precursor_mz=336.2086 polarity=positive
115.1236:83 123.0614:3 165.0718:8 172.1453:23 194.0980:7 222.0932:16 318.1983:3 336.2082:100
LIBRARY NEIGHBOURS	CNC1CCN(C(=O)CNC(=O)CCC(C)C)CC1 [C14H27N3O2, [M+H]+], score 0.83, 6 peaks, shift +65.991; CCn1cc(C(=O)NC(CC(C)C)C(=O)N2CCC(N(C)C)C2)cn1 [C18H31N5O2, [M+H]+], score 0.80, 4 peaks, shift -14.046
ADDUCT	[M+H]+
FORMULA	C18H26FN3O2
FRAGMENTS	222.0932 C12H13FNO2+, 194.0980 C11H13FNO+, 172.1453 C8H18N3O+, 165.0718 C10H10FO+, 115.1236 C6H15N2+
NAME	N-[2-(4-ethylpiperazin-1-yl)-2-oxoethyl]-3-(2-fluorophenyl)butanamide
SMILES	CC(CC(=O)NCC(=O)N1CCN(CC)CC1)c1ccccc1F
INSTRUMENT	Bruker timsTOF Pro 2
COLLISION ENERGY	20 eV
CCS	172.1
